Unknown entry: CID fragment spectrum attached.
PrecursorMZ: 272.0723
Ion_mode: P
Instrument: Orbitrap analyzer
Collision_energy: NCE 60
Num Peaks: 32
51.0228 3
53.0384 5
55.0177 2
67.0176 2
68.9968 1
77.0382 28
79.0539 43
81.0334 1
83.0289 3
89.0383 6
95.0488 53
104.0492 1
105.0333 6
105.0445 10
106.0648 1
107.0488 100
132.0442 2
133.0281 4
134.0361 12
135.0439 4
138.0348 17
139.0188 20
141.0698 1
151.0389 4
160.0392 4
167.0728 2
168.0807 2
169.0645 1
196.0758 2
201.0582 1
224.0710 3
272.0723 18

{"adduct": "[M+H]+", "neutral_mass": "271.0645", "precursor_ion": "C15H11FNO3+", "fragments": "160.0392 C9H6NO2+, 95.0488 C6H7O+, 77.0382 C6H5+", "diagnostic_ions": "77.0382 = phenyl", "formula": "C15H10FNO3", "rdbe": "11", "class": "Azoles / Oxazoles", "groups": "phenol; benzene ring; aryl fluoride", "name": "Prinaberel", "smiles": "C=Cc1cc(O)cc2nc(-c3ccc(O)c(F)c3)oc12"}
